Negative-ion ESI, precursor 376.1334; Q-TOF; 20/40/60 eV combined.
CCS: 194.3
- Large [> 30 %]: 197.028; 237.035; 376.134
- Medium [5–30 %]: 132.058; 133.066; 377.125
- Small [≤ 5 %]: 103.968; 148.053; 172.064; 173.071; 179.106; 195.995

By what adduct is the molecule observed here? [M-H]-. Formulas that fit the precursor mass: C18H23N3O4S (-0.7 ppm), C10H25ClFN7O3S (-1.4 ppm), C11H17F6N7O (+2.1 ppm), C20H24ClNO4 (+3.4 ppm); 98 CHNOPSFCl formulas within 10 ppm. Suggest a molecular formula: C18H23N3O4S. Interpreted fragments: 197.028 C9H9O3S-; 133.066 C9H9O-; 132.058 C7H6N3-. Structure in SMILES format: CC1Cc2cc(S(=O)(=O)Nc3nnc(CC4CCCCC4)o3)ccc2O1.
